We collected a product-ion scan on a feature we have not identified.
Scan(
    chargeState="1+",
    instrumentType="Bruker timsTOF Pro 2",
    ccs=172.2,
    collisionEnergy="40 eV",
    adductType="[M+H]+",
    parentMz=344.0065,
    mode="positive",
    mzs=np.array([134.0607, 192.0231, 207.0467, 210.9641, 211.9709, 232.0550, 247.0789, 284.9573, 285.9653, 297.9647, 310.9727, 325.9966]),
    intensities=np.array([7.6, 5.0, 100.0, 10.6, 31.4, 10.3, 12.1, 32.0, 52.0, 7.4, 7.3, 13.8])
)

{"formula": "C12H14BrN3O2S", "groups": "alcohol, methoxy, thioether, benzene ring, aryl bromide", "smiles": "COc1ccc(-c2nnc(SCCCO)[nH]2)cc1Br", "name": "3-{[5-(3-bromo-4-methoxyphenyl)-4H-1,2,4-triazol-3-yl]sulfanyl}propan-1-ol"}
